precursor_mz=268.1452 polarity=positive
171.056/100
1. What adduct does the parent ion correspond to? [M+H]+
2. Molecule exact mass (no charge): 267.1372
3. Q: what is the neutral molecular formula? C16H17N3O
4. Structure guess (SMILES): O=C(c1ccccc1-n1cccn1)N1C2CCC1CC2
5. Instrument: Bruker timsTOF Pro 2
6. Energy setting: 20 eV
7. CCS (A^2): 147.4
